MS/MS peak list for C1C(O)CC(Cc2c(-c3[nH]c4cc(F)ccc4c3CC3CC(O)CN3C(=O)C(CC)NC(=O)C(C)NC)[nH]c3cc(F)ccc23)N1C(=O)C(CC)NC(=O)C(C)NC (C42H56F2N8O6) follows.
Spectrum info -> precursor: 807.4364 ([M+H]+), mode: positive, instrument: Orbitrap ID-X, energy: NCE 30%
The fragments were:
58.0649 100
86.0598 36
100.0751 16
143.1177 42
171.1129 40
235.1247 18
382.1742 39
467.2254 78
637.3323 21
